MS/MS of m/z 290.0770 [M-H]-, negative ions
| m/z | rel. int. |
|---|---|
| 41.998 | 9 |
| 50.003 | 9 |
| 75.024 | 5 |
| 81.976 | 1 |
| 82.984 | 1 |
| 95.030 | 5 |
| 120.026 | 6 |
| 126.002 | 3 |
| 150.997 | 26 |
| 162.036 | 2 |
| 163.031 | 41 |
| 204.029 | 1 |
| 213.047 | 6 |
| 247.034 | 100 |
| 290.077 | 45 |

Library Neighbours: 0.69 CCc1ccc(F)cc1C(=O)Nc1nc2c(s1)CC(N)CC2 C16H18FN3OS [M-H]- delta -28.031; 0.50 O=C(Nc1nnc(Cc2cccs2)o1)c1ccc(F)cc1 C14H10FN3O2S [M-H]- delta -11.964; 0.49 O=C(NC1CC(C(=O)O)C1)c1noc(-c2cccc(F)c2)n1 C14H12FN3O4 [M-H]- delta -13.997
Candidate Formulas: C14H14FN3OS (+0.4 ppm), C16H18ClNS (-2.0 ppm), C7H18ClN3O7 (+3.3 ppm), C11H15F2N3O2S (-3.5 ppm); 18 CHNOPSFCl formulas within 5 ppm
Formula: C14H14FN3OS
Fragments: 247.034 C12H8FN2OS-; 150.997 C6H3N2OS-; 120.026 C7H3FN-; 95.030 C6H4F-; 75.024 C6H3-; 41.998 CNO-
Name: 3-FLUORO-N-{5-METHYL-4H,5H,6H,7H-[1,3]THIAZOLO[5,4-C]PYRIDIN-2-YL}BENZAMIDE
Smiles: CN1CCc2nc(NC(=O)c3cccc(F)c3)sc2C1
Instrument: Orbitrap ID-X, MSn scans merged into one pseudo-MS2
Collision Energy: NCE 20/40/45/60 merged
